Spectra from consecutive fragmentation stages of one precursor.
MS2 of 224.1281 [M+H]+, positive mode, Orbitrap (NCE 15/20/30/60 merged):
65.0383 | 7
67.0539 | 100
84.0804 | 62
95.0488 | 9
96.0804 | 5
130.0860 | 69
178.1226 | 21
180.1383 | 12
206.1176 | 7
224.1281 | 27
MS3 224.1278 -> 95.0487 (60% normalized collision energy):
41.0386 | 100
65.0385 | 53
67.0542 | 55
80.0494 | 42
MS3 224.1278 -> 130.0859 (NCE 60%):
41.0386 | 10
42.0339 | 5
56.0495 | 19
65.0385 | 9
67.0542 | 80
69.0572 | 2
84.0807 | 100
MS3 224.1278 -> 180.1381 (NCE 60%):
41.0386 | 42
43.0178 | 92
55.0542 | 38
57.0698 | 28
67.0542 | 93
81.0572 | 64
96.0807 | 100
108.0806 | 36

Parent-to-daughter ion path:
C12H18NO3+ -(C6H11NO2)-> C6H7O+
C12H18NO3+ -(C6H6O)-> C6H12NO2+
C12H18NO3+ -(CO2)-> C11H18NO+
Q: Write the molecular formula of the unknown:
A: C12H17NO3
Q: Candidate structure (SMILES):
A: O=C(NC1(C(=O)O)CCCC1)C1CC=CC1
